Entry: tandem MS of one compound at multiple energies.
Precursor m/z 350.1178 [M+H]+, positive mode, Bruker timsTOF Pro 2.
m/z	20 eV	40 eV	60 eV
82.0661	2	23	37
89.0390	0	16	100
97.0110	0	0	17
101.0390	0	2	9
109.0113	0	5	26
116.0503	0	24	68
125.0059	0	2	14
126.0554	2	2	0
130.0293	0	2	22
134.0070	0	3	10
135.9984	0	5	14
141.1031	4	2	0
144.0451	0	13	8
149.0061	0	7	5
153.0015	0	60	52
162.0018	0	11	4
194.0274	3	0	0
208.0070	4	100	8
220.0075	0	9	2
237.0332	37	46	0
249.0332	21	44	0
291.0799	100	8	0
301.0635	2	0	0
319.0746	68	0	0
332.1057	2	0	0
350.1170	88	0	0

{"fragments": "319.0746 C15H15N2O4S+, 291.0799 C14H15N2O3S+, 249.0332 C11H9N2O3S+, 237.0332 C10H9N2O3S+, 208.0070 C9H6NO3S+, 162.0018 C8H4NOS+, 153.0015 C7H5O2S+, 144.0451 C9H6NO+", "formula": "C16H19N3O4S", "name": "N-methyl-1-[2-(1,2-oxazol-5-yl)benzenesulfonyl]piperidine-4-carboxamide", "smiles": "CNC(=O)C1CCN(S(=O)(=O)c2ccccc2-c2ccno2)CC1"}
